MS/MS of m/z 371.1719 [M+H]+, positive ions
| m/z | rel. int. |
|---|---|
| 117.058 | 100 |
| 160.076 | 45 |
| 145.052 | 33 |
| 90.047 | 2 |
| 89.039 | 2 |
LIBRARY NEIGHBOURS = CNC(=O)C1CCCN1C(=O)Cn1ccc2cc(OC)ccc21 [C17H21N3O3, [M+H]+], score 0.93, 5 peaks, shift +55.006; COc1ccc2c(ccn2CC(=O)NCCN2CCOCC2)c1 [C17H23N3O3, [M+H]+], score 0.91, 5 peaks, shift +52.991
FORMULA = C19H22N4O4
PRECURSOR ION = C19H23N4O4+
FRAGMENTS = 160.076 C10H10NO+; 117.058 C8H7N+
GROUPS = amide, methoxy, benzene ring, indole, pyrrolidine
SMILES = COc1ccc2c(ccn2CC(=O)N2CC(OC)CC2c2nnc(C)o2)c1
INSTRUMENT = Bruker timsTOF Pro 2
COLLISION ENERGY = 60 eV
CCS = 187.0
